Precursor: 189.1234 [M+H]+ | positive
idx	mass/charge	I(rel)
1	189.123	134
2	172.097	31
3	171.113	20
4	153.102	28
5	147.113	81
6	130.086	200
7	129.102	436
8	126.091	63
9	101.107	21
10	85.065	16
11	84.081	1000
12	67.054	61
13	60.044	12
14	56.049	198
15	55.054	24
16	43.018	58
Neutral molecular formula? C8H16N2O3
Precursor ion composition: C8H17N2O3+
Give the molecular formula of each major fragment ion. 147.113 C6H15N2O2+; 130.086 C6H12NO2+; 129.102 C6H13N2O+; 84.081 C5H10N+; 56.049 C3H6N+
Observed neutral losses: C2H2O (ketene) to 147.113
Deduced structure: CC(=O)NC(CCCCN)C(=O)O
Title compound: (2S)-2-acetamido-6-azaniumylhexanoate
Instrument: Orbitrap ID-X, MSn scans merged into one pseudo-MS2
Collision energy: stepped or merged NCE 20/30/40/60
